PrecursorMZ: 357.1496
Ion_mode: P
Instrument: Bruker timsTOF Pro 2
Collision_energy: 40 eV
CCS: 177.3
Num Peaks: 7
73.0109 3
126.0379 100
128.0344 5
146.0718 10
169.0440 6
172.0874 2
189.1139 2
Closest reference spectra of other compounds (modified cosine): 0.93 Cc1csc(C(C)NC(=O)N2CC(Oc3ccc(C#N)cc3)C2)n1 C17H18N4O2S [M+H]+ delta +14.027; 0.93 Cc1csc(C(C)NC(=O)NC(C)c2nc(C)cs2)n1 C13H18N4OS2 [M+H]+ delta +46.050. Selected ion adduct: [M+H]+. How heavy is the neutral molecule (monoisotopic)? 356.1419. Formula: C17H20N6OS. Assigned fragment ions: 169.0440 C7H9N2OS+; 146.0718 C8H8N3+; 126.0379 C6H8NS+. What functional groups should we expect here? nitrile, urea, pyridine, piperazine, thiazole. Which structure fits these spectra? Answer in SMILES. Cc1csc(C(C)NC(=O)N2CCN(c3ccc(C#N)cn3)CC2)n1. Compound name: 4-(5-cyanopyridin-2-yl)-N-[1-(4-methyl-1,3-thiazol-2-yl)ethyl]piperazine-1-carboxamide.
